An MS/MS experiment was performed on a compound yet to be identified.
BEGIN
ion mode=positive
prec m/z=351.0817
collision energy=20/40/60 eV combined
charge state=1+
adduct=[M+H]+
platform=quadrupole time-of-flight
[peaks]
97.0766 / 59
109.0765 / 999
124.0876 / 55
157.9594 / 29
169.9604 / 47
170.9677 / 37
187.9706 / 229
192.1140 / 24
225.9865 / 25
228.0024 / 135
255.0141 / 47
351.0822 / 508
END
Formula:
C15H19BrN4O
Which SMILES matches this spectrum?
Cc1c(CNC2CCOC2c2cncc(Br)c2)cnn1C
